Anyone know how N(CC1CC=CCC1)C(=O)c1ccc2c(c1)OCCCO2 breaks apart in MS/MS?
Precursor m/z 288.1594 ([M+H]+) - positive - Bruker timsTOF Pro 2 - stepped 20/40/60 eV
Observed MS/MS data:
67.0543 0.05 <C5H7+>
77.0385 0.05 <C6H5+>
93.0338 0.03 <C6H5O+>
93.0699 0.05 <C7H9+>
95.0857 0.09 <C7H11+>
121.0287 0.05 <C7H5O2+>
137.0236 0.05 <C7H5O3+>
149.0240 0.09 <C8H5O3+>
151.0757 0.06 <C9H11O2+>
177.0554 1.00 <C10H9O3+>
194.0817 0.03 <C10H12NO3+>
288.1600 0.50 <C17H22NO3+>
CCS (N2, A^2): 171.8
